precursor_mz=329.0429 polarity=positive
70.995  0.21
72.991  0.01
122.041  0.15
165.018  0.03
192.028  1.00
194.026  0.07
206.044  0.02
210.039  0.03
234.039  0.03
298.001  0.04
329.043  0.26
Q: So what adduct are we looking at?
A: [M+H]+
Q: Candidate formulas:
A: C13H13FN2O3S2 (+1.4 ppm), C16H9F5S (+3.4 ppm), C9H14Cl2N4O5 (+4.6 ppm); 112 CHNOPSFCl formulas within 10 ppm
Q: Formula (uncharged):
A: C13H13FN2O3S2
Q: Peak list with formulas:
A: 298.001 C12H9FNO3S2+, 192.028 C10H7FNS+
Q: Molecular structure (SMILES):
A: CNC(=O)CS(=O)(=O)Cc1csc(-c2ccc(F)cc2)n1
Q: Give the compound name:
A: 2-{[2-(4-fluorophenyl)-1,3-thiazol-4-yl]methanesulfonyl}-N-methylacetamide
Q: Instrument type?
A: Bruker timsTOF Pro 2
Q: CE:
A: stepped 20/40/60 eV
Q: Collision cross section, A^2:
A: 168.1
